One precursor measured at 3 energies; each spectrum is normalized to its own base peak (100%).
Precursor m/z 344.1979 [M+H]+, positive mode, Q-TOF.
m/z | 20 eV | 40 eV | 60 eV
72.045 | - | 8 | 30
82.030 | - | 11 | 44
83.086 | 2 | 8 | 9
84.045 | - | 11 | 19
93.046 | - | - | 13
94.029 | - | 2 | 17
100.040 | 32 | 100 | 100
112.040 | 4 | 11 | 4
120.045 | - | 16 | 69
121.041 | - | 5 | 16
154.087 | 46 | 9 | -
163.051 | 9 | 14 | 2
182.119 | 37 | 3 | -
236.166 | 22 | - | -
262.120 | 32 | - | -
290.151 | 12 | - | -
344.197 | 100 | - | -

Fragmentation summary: 290.151 C15H20N3O3+, 262.120 C13H16N3O3+, 163.051 C8H7N2O2+, 121.041 C6H5N2O+, 94.029 C5H4NO+, 93.046 C5H5N2+, 82.030 C4H4NO+. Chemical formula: C19H25N3O3. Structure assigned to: N-cyclohexyl-N-(cyclopropylmethyl)-3-[3-(furan-2-yl)-1,2,4-oxadiazol-5-yl]propanamide. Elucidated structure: O=C(CCc1nc(-c2ccco2)no1)N(CC1CC1)C1CCCCC1.
